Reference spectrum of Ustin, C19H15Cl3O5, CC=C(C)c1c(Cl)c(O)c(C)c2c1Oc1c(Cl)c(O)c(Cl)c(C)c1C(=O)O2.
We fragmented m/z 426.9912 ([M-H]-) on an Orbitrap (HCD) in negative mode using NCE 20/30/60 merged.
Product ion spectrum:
426.9895|100 "C19H14Cl3O5-"
347.0223|100 "C18H13Cl2O3-"
375.9891|31 "C18H10Cl2O5-"
391.0127|30 "C19H13Cl2O5-"
363.0175|22 "C18H13Cl2O4-"
347.9941|16 "C17H10Cl2O4-"
172.9566|13 "C7H3Cl2O-"
331.9995|8 "C17H10Cl2O3-"
319.9996|8
355.0358|5 "C19H12ClO5-"
216.9458|5 "C8H3Cl2O3-"
330.9919|5
